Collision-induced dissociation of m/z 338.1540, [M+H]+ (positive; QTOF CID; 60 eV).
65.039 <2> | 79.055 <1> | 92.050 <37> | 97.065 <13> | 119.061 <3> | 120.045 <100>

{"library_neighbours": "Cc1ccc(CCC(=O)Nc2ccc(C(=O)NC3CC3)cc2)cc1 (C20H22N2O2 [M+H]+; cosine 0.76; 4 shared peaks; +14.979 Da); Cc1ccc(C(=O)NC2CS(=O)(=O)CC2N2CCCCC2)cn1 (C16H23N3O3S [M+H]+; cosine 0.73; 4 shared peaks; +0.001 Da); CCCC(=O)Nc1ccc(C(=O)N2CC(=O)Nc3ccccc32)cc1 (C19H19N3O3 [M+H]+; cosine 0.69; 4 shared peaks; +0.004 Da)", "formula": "C16H23N3O3S", "precursor_ion": "C16H24N3O3S+", "fragments": "120.045 C7H6NO+; 97.065 C6H9O+; 92.050 C6H6N+", "groups": "amide, benzene ring", "smiles": "O=C(Nc1ccc(C(=O)N=S(C)(=O)N(C)C)cc1)C1CC1(C)C"}
